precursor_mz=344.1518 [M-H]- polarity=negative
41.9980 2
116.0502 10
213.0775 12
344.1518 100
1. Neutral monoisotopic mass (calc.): 345.1590
2. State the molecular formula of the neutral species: C20H19N5O
3. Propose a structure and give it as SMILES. Cn1nccc1-c1ccc(CNC(=O)Cn2ccc3ccccc32)cn1
4. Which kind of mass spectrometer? Orbitrap ID-X
5. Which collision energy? NCE 20%
